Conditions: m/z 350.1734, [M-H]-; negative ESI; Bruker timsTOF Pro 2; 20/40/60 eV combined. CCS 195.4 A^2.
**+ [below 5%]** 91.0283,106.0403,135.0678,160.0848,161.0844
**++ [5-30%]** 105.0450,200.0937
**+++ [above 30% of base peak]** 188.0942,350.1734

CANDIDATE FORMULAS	C18H21N7O (-0.2 ppm), C8H24F3N9OS (+8.6 ppm), C14H27ClFN5O2 (-8.7 ppm); 40 CHNOPSFCl formulas within 10 ppm
FORMULA	C18H21N7O
FRAGMENTS	200.0937 C10H10N5-; 188.0942 C9H10N5-; 105.0450 C6H5N2-
GROUPS	amide, pyridine, pyrazole
SMILES	CCc1cncc(C(=O)N2Cc3c[nH]nc3C(c3nnc(CC)[nH]3)C2)c1
NAME	3-ethyl-5-[7-(5-ethyl-4H-1,2,4-triazol-3-yl)-2H,4H,5H,6H,7H-pyrazolo[4,3-c]pyridine-5-carbonyl]pyridine
